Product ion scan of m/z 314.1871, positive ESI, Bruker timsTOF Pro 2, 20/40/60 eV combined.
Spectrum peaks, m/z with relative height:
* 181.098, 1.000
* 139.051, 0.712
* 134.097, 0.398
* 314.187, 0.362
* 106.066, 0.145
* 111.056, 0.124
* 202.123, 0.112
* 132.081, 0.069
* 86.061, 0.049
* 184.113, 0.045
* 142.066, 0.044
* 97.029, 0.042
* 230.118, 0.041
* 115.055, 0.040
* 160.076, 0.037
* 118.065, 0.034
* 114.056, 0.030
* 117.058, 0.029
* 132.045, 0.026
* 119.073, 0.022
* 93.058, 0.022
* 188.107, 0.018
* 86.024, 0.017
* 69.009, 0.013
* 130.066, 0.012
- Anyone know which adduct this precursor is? [M+H]+
- From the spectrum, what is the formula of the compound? C18H23N3O2
- What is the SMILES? CC(C)c1noc(CCCC(=O)N2c3ccccc3CC2C)n1
- Which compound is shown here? 1-(2-methyl-2,3-dihydro-1H-indol-1-yl)-4-[3-(propan-2-yl)-1,2,4-oxadiazol-5-yl]butan-1-one
